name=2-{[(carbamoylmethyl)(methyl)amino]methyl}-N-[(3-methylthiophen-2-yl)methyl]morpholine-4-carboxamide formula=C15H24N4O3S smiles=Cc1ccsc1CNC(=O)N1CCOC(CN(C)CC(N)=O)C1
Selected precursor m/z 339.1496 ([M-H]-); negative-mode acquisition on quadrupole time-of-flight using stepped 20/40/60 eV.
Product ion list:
86.0237   6 <C3H4NO2->; 87.0562   100 <C3H7N2O->; 88.0554   6; 111.0571   15 <C5H7N2O->; 129.0666   22 <C5H9N2O2->; 168.1128   6 <C8H14N3O->; 186.1254   68 <C8H16N3O2->; 213.0696   6 <C9H13N2O2S->; 213.0764   9; 339.1503   24 <C15H23N4O3S->.
Collision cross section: 179.9
